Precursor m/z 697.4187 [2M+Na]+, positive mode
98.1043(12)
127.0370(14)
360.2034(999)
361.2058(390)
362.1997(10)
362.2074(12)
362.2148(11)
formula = C21H27N3O
precursor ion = C42H54N6NaO2+
fragments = 360.2034 C21H27N3NaO+
instrument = Bruker timsTOF Pro 2
collision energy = 60 eV
ccs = 249.7
